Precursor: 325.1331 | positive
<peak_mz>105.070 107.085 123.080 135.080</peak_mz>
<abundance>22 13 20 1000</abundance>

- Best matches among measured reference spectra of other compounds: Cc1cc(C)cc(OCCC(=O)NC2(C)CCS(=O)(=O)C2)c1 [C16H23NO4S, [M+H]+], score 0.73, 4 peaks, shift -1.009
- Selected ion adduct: [M+H]+
- What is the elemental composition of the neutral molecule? C14H20N4O3S
- Top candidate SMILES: c1cc(OC)c(Cn2nnc(C(C)(C)S(C)(=O)=O)n2)cc1C
- Instrument: Orbitrap ID-X
- Collision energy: NCE 20
